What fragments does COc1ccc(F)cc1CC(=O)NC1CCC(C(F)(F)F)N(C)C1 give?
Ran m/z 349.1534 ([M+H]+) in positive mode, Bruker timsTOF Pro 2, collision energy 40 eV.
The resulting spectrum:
109.0453 = 5 "C7H6F+", 138.0530 = 2 "C5H7F3N+", 139.0557 = 14 "C8H8FO+", 166.0844 = 100 "C7H11F3N+"
